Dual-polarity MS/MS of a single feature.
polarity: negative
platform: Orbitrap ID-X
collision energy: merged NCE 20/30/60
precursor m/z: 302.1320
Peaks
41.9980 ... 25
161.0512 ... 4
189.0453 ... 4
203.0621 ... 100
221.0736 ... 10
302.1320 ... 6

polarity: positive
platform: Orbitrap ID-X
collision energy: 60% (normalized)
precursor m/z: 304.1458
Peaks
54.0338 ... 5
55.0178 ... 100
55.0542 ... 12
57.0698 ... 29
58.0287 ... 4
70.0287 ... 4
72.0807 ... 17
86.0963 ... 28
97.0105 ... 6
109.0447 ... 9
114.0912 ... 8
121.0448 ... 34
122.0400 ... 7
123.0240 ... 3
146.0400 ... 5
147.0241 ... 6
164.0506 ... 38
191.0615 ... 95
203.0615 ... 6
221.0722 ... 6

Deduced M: 303.1393 from 302.1320 as [M-H]-; 303.1385 from 304.1458 as [M+H]+.
FORMULA	C16H18FN3O2
FRAGMENTS	from the [M+H]+ precursor, 191.0615 C10H8FN2O+; 86.0963 C5H12N+; 72.0807 C4H10N+; 57.0698 C4H9+; 55.0178 C3H3O+
SMILES	CC(C)CNC(=O)Cn1cnc(-c2ccc(F)cc2)cc1=O
